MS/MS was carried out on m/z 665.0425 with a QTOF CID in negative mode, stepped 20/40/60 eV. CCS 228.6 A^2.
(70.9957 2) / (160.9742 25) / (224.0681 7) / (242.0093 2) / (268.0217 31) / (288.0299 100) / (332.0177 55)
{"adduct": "[2M-H]-", "formula": "C11H12FN3O4S2", "smiles": "OC(=O)c1sc(S(=O)(=O)Nc2cnn(CCF)c2)cc1C", "name": "5-{[1-(2-fluoroethyl)-1H-pyrazol-4-yl]sulfamoyl}-3-methylthiophene-2-carboxylic acid"}
